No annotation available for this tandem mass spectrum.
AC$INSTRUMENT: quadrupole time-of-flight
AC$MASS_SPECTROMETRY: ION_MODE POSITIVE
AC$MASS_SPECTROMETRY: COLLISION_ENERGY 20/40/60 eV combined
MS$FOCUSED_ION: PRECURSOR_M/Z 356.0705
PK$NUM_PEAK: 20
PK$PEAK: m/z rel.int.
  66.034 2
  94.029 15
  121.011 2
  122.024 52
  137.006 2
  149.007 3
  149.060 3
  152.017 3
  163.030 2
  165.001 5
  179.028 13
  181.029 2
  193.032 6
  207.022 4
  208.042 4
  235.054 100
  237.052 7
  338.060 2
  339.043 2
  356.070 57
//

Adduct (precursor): [M+H]+. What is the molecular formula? C17H13N3O4S. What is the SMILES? O=C(Nc1nc(-c2ccc3c(c2)OCCO3)cs1)c1ccc(=O)[nH]c1.
